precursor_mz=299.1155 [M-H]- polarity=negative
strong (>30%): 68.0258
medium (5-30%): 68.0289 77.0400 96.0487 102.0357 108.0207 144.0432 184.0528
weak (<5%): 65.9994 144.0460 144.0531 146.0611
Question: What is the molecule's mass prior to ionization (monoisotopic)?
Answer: 300.1222
Question: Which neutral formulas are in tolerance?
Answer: C10H19F3N4OS (-1.3 ppm), C15H16N4O3 (+1.8 ppm), C12H22F2O4S (+7.0 ppm), C8H21N4O6P (+9.7 ppm); 37 CHNOPSFCl formulas within 10 ppm
Question: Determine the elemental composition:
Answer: C15H16N4O3
Question: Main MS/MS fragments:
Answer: 102.0357 C7H4N-, 77.0400 C6H5-, 68.0258 C2H2N3-
Question: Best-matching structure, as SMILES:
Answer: O=C(O)c1cccc(C(=O)N2CCCC2Cn2cncn2)c1
Question: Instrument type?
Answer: Bruker timsTOF Pro 2
Question: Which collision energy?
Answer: 60 eV
Question: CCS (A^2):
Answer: 170.9
